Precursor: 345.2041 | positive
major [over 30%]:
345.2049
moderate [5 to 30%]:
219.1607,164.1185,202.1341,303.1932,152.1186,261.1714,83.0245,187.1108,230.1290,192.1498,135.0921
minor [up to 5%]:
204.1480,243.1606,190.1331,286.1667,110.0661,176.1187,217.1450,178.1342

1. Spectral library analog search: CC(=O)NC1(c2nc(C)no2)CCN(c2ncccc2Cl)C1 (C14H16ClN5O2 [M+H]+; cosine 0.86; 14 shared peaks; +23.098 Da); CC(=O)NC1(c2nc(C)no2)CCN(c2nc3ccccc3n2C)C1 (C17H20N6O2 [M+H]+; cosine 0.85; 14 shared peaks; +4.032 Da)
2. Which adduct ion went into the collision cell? [M+H]+
3. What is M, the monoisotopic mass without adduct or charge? 344.1961
4. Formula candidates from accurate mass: C19H27F3O2 (+1.5 ppm), C17H24N6O2 (+2.2 ppm), C11H26F2N6O4 (-4.5 ppm), C12H30FN4O4P (-5.9 ppm), C16H28N2O6 (+6.1 ppm); 38 CHNOPSFCl formulas within 10 ppm
5. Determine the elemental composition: C17H24N6O2
6. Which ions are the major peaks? 303.1932 C15H23N6O+, 261.1714 C14H21N4O+, 230.1290 C13H16N3O+, 219.1607 C12H19N4+, 202.1341 C12H16N3+, 164.1185 C9H14N3+, 152.1186 C8H14N3+, 83.0245 C3H3N2O+
7. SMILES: CCc1cc(CC)nc(N2CCC(NC(C)=O)(c3nc(C)no3)C2)n1
8. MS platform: Bruker timsTOF Pro 2
9. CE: 20/40/60 eV combined
10. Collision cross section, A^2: 187.2
